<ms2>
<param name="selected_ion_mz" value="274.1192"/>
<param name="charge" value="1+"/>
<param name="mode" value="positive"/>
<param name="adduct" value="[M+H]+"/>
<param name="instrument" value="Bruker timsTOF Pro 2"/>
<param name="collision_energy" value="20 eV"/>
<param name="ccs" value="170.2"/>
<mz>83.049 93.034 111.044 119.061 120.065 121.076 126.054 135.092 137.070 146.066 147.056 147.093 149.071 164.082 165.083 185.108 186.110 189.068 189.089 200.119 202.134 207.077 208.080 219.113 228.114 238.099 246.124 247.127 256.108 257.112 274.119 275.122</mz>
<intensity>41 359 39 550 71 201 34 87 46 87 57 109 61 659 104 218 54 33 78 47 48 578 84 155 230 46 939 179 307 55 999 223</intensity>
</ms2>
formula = C14H15N3O3
smiles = O=C(NC1CC2(C(=O)O)CC12)c1ccnc(C2CC2)n1
